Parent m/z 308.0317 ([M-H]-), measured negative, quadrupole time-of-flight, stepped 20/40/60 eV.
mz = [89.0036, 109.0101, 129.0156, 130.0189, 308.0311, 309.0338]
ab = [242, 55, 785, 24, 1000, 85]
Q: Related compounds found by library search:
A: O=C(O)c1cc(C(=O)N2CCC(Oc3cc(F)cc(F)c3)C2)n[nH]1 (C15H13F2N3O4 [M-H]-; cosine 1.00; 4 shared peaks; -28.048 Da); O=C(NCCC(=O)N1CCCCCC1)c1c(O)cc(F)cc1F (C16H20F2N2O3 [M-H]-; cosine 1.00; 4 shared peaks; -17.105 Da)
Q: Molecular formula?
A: C13H9F2N3O2S
Q: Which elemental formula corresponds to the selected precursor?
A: C13H8F2N3O2S-
Q: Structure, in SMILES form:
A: O=C(NCc1cn2ccsc2n1)c1c(O)cc(F)cc1F
